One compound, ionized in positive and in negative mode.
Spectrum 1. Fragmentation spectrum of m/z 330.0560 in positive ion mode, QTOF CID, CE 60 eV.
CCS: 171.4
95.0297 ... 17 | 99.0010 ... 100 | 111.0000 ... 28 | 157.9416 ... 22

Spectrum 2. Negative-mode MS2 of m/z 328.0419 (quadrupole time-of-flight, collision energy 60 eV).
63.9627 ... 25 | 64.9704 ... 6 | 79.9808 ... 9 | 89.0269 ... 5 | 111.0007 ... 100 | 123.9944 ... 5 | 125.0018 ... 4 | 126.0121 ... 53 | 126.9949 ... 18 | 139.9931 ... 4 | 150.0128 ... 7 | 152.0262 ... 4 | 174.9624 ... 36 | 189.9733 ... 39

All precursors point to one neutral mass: 329.0487 from 330.0560 as [M+H]+, 329.0492 from 328.0419 as [M-H]-.
{"formula": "C14H16ClNO4S", "fragments": "from the [M+H]+ precursor, 111.0000 C6H4Cl+", "name": "rac-4-{[(1R,6S)-bicyclo[4.1.0]heptan-2-yl]sulfamoyl}-3-chlorobenzoic acid", "smiles": "C1CC2CC2C(NS(=O)(=O)c2ccc(C(=O)O)cc2Cl)C1"}
